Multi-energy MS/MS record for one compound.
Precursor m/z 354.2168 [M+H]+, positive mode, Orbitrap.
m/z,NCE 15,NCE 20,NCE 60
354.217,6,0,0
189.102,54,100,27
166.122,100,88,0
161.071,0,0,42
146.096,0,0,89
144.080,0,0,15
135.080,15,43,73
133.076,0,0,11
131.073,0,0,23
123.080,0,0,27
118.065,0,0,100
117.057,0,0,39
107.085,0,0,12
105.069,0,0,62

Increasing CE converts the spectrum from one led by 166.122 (C10H16NO+) to one led by 118.065 (C8H8N+).
Which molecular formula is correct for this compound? C21H27N3O2
Translate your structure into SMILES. COc1ccc(C)cc1CN(C)C(=O)NCC1(c2ccccn2)CCC1
